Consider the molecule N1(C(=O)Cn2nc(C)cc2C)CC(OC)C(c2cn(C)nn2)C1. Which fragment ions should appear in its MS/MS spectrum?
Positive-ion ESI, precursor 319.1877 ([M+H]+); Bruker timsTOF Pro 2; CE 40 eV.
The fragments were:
Large, 30-100% at m/z 109.077 [C6H9N2+].
Medium, 5-30% at m/z 82.066 [C5H8N+], 94.066 [C6H8N+], 107.062 [C6H7N2+], 108.069 [C6H8N2+], 121.077 [C7H9N2+], 122.085 [C7H10N2+], 135.092, 137.072 [C7H9N2O+], 183.124 [C8H15N4O+], 206.130 [C11H16N3O+].
Small, 0-5% at m/z 80.050 [C5H6N+], 92.051 [C6H6N+], 111.069, 123.068 [C5H7N4+], 123.093, 124.076 [C7H10NO+], 126.092 [C7H12NO+], 163.087 [C9H11N2O+], 223.120 [C10H15N4O2+].
